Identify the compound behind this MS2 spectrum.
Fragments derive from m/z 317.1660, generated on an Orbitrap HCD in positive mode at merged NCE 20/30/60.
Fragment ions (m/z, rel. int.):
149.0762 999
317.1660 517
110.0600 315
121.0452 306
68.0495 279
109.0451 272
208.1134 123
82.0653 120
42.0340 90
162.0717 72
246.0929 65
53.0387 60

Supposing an [M+H]+ ion, M works out to 317.1660 - 1.0073 = 316.1587 Da.
Elemental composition C18H21FN2O2 (+0.1 ppm, RDBE 9), picked from 17 formulas within 5 ppm.
Fragment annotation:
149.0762 C10H10F+, loss of C8H12N2O2
121.0452 C8H6F+, loss of C10H16N2O2
110.0600 C6H8NO+, loss of C12H14FNO
109.0451 C7H6F+, loss of C11H16N2O2; fluorobenzyl
68.0495 C4H6N+, loss of C14H16FNO2
All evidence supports C18H21FN2O2 with the connectivity Cc1noc(C)c1CN(C)C(=O)C1(c2cccc(F)c2)CCC1.
